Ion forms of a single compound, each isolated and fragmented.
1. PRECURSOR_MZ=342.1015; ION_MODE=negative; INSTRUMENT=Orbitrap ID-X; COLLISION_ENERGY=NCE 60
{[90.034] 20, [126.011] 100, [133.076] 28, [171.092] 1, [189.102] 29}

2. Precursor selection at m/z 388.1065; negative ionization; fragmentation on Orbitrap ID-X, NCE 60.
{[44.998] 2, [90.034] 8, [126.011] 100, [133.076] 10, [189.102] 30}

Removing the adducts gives 343.1088 from 342.1015 as [M-H]-; 343.1083 from 388.1065 as [M+HCOO]-.
Provide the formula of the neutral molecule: C18H18ClN3O2
Assigned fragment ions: from the [M+HCOO]- precursor, 90.034 C6H4N-
Predicted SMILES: c1c(NC(=O)Nc2ccccc2Cl)cccc1N1CCCCC1=O
